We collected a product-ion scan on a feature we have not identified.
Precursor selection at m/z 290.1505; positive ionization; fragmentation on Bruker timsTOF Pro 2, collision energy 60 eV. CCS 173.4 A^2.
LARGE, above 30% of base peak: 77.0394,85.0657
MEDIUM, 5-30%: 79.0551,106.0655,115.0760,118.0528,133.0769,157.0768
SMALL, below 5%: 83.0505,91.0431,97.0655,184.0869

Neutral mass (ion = [M+H]+): 290.1505 - 1.0073 = 289.1432 Da.
Q: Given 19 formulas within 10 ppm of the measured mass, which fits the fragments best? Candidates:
C8H19N9OS -0.4 ppm, 100%
C15H19N3O3 +2.0 ppm, 100%
C9H20N7O2P +5.6 ppm, 100%
C8H16FN9O2 +7.3 ppm, 100%
Tie-break: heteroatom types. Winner C15H19N3O3 (+2.0 ppm, RDBE 8); runner-up C8H19N9OS needs more element kinds.
Going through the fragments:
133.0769 C8H9N2+, loss of C7H11NO3
118.0528 C7H6N2+, loss of C8H14NO3
115.0760 C6H11O2+, loss of C9H9N3O
106.0655 C7H8N+, loss of C8H12N2O3
85.0657 C5H9O+, loss of C10H11N3O2
79.0551 C6H7+, loss of C9H13N3O3
77.0394 C6H5+, loss of C9H15N3O3
Which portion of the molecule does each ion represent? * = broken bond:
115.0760 *C1(OC)CCOCC1
106.0655 *c1cc(CC)ccn1
85.0657 *C1(*)CCOCC1
All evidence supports C15H19N3O3 with the connectivity CCc1ccnc(-c2noc(C3(OC)CCOCC3)n2)c1.
